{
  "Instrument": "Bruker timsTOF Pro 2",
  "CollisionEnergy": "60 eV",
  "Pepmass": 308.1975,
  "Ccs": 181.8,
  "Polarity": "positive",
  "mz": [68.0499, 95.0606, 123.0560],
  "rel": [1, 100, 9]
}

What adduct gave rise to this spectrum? [M+H]+. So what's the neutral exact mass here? 307.1896. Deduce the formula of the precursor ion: C16H26N3O3+. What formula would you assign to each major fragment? 123.0560 C6H7N2O+, 95.0606 C5H7N2+. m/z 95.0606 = C5H7N2+. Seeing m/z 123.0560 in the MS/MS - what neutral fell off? C10H19NO2. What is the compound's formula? C16H25N3O3. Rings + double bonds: 6. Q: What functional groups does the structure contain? ester, amide, pyrazole. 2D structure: c1(CC(=O)N(CC(=O)OCC)C2CCCCC2)cnn(C)c1. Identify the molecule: ethyl 2-[N-cyclohexyl-2-(1-methyl-1H-pyrazol-4-yl)acetamido]acetate.
